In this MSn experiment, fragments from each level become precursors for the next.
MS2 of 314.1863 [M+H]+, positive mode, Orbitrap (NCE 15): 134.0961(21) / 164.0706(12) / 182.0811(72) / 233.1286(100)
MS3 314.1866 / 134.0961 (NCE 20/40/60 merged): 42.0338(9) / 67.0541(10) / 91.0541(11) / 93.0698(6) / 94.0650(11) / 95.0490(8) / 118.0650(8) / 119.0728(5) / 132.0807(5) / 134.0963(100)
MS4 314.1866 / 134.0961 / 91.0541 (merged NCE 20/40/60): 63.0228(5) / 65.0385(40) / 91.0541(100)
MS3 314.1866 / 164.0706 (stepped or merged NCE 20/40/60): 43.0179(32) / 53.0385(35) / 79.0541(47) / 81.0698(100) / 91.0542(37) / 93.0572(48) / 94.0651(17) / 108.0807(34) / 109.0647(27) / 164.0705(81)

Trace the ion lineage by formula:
C18H24N3O2+, minus C9H12N2O2 gives C9H12N+, minus C2H5N gives C7H7+
C18H24N3O2+, minus C9H14N2 gives C9H10NO2+
FORMULA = C18H23N3O2
SMILES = CCc1[nH]c(=O)c(C(=O)N2CCCC2c2cccn2C)cc1C
